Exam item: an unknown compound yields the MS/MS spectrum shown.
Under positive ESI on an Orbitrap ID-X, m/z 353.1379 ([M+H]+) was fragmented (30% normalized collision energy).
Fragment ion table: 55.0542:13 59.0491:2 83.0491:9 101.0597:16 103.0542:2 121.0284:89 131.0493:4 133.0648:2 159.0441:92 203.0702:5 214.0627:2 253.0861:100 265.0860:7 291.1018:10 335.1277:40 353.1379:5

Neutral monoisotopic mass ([M+H]+): 353.1379 - 1.0073 = 352.1306 Da
Searched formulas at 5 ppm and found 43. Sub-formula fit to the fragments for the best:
C19H22F2O2S -0.7 ppm, 100%
C21H20O5 -1.3 ppm, 100%
C14H20N6O3S -3.2 ppm, 100%
Parsimony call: C21H20O5 (-1.3 ppm, RDBE 12) beats C19H22F2O2S, which covers the fragments equally but needs more heteroatom kinds.
The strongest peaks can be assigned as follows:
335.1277 C21H19O4+, loss of water (H2O)
291.1018 C19H15O3+, loss of C2H6O2
265.0860 C17H13O3+, loss of C4H8O2
253.0861 C16H13O3+, loss of C5H8O2
159.0441 C10H7O2+, loss of C11H14O3
121.0284 C7H5O2+, loss of C14H16O3
101.0597 C5H9O2+, loss of C16H12O3
83.0491 C5H7O+, loss of C16H14O4
55.0542 C4H7+, loss of C17H14O5
It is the C21H20O5 compound drawn as c1cc(C(=O)c2ccc(OCC#C)cc2)ccc1OCCCCC(=O)O.
